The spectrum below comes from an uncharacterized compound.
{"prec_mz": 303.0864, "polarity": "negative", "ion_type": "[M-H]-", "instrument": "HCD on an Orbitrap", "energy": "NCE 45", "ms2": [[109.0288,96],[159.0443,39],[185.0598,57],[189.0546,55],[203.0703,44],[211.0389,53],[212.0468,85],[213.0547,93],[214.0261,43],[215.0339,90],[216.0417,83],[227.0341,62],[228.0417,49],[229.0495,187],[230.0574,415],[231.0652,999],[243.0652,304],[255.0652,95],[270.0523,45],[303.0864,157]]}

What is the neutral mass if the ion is [M-H]-? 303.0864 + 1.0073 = 304.0937 Da.
Formula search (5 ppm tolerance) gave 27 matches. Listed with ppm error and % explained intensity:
C8H19F2N4O2PS +0.8 ppm, 95%
C9H13FN6O5 +1.7 ppm, 95%
C14H18F2O3S -2.6 ppm, 95%
C16H16O6 -3.3 ppm, 100%
In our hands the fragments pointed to C16H16O6: -3.3 ppm, RDBE 9.
Which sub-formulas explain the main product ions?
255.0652 C15H11O4-, loss of CH4O2
243.0652 C14H11O4-, loss of C2H4O2
231.0652 C13H11O4-, loss of C3H4O2
230.0574 C13H10O4-, loss of C3H5O2
229.0495 C13H9O4-, loss of C3H6O2 (methyl acetate or propionic acid)
213.0547 C13H9O3-, loss of C3H6O3
109.0288 C6H5O2-, loss of C10H10O4
Substructure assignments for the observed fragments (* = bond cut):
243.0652 *COc1cc(O)ccc1-c1cc(O)c(O)cc1C*
213.0547 *Cc1cc(O)c(O)cc1-c1ccc(O)cc1*
Here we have (R)-7-(Hydroxymethyl)-7,8-dihydro-6H-dibenzo[b,d]oxocine-3,7,10,11-tetraol, C16H16O6, whose SMILES is Oc1cc2c(cc1O)-c1ccc(O)cc1OCC(O)(CO)C2.
NP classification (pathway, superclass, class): Shikimates and Phenylpropanoids / Isoflavonoids
Source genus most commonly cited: Biancaea
